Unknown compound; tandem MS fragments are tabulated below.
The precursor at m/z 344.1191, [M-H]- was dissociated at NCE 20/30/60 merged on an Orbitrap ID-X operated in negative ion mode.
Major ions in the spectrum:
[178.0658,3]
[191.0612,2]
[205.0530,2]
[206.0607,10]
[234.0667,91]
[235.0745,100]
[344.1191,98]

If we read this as [M-H]-, the neutral should be 344.1191 + 1.0073 = 345.1264 Da.
Of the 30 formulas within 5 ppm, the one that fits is C21H16FN3O (-4.0 ppm, RDBE 15).
Candidate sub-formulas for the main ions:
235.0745 C14H9N3O-, loss of C7H6F
234.0667 C14H8N3O-, loss of C7H7F
Structural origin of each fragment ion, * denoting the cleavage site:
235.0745 *Oc1cccc(-c2[nH]ncc2-c2ccncc2)c1
234.0667 *Oc1cccc(-c2[nH]ncc2-c2ccncc2)c1
Solution: LolCDE-IN-1 (C21H16FN3O), SMILES c1cc(F)ccc1COc1cccc(-c2[nH]ncc2-c2ccncc2)c1.
